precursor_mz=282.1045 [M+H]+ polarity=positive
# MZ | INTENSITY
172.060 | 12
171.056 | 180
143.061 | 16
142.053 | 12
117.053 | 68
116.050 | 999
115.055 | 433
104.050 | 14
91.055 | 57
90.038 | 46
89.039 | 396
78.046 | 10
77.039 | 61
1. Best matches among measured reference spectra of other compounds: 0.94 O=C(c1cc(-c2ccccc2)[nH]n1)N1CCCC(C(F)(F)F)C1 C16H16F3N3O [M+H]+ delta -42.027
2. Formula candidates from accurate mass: C16H12FN3O (+2.8 ppm), C8H19N5O2S2 (-2.8 ppm), C11H18F2NO3P (-7.2 ppm), C11H15N5O2S (+9.2 ppm), C13H16FN3OS (-9.2 ppm); 25 CHNOPSFCl formulas within 10 ppm
3. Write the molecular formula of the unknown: C16H12FN3O
4. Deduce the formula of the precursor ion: C16H13FN3O+
5. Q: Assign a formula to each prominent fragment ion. 171.056 C10H7N2O+, 77.039 C6H5+
6. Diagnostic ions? 77.039 = phenyl
7. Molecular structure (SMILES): O=C(Nc1ccccc1F)c1cc(-c2ccccc2)[nH]n1
8. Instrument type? Bruker timsTOF Pro 2
9. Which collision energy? 60 eV
10. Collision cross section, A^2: 164.4
